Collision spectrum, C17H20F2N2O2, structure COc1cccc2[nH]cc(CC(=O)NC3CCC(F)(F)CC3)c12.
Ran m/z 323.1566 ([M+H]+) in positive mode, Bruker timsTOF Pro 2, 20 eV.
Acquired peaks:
m/e	I
116.0877	2
136.0939	14
160.0763	100
188.0715	4
303.1509	7
323.1570	75
